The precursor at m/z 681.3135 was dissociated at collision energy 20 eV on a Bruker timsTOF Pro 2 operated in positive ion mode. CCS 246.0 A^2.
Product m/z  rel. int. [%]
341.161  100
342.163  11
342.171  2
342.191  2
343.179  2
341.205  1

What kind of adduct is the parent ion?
[2M+H]+
If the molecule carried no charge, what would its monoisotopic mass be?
340.1535
What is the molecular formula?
C18H20N4O3
Precursor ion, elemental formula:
C36H41N8O6+
